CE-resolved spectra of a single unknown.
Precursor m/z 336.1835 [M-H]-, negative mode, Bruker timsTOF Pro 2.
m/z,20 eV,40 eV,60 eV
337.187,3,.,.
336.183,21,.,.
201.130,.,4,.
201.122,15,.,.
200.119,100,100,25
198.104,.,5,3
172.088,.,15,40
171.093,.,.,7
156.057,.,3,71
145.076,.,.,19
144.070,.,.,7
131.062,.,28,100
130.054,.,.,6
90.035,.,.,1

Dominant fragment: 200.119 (C12H14N3-) at low energy, 131.062 (C8H7N2-) at high energy.
{"fragments": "200.119 C12H14N3-, 172.088 C10H10N3-, 156.057 C9H6N3-, 145.076 C9H9N2-, 131.062 C8H7N2-", "formula": "C19H23N5O", "smiles": "Cc1ccc2[nH]c(C3CCCN3C(=O)Cc3c(C)n[nH]c3C)nc2c1", "name": "2-(3,5-dimethyl-1H-pyrazol-4-yl)-1-[2-(5-methyl-1H-1,3-benzodiazol-2-yl)pyrrolidin-1-yl]ethan-1-one"}
